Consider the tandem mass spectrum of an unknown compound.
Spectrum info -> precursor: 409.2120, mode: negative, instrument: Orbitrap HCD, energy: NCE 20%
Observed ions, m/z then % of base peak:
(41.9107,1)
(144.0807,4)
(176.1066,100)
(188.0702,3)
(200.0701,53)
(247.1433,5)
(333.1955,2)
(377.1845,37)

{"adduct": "[M-H]-", "fragments": "377.1845 C23H25N2O3-; 247.1433 C14H19N2O2-; 200.0701 C12H10NO2-; 188.0702 C11H10NO2-; 176.1066 C11H14NO-; 144.0807 C10H10N-", "formula": "C24H30N2O4", "groups": "ester; amide; methoxy; benzene ring", "smiles": "N(CCC(=O)NC(Cc1ccccc1)C(=O)OC)C(=O)c1ccc(C(C)(C)C)cc1"}
